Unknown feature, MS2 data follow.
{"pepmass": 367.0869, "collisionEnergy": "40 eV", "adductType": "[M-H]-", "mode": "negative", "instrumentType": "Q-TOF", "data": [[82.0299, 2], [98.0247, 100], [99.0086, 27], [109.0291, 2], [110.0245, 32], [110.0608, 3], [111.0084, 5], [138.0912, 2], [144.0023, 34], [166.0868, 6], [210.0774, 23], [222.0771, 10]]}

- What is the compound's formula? C17H18ClFN2O4
- Structure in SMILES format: O=C(O)CC1CC(NC(=O)C2CC(=O)N(c3ccc(Cl)c(F)c3)C2)C1
